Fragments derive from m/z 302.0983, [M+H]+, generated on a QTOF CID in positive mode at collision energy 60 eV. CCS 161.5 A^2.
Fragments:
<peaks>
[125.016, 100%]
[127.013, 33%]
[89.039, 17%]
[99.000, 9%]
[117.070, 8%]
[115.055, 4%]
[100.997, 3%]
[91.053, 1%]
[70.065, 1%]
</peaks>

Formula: C14H20ClNO2S
Groups: sulfone, tertiary amine, benzene ring, aryl chloride
Smiles: CC1CS(=O)(=O)CCN1CCCc1ccc(Cl)cc1
